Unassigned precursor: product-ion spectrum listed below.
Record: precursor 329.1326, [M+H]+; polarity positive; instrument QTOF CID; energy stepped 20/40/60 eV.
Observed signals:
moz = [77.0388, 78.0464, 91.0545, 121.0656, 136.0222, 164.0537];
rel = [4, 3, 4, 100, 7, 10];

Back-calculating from [M+H]+, 329.1326 - 1.0073 yields a neutral mass of 328.1253 Da.
Neutral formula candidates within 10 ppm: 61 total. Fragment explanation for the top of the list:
C11H20N8S2 +0.3 ppm, 100%
C18H20N2O2S +2.4 ppm, 100%
C10H16N8O5 +2.9 ppm, 100%
C14H20N2O7 -5.3 ppm, 100%
NOTE: C18H20N2O2S and C11H20N8S2 tie on coverage -> reporting C18H20N2O2S (+2.4 ppm, RDBE 10)
My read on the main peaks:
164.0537 C9H10NS+, loss of C9H11NO2
136.0222 C7H6NS+, loss of C11H15NO2
121.0656 C8H9O+, loss of C10H12N2OS; methoxybenzyl
91.0545 C7H7+, loss of C11H14N2O2S; benzyl/tropylium
77.0388 C6H5+, loss of C12H16N2O2S; phenyl
So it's COc1ccc(CNC(=O)CN2CCSc3ccccc32)cc1, which fits C18H20N2O2S.
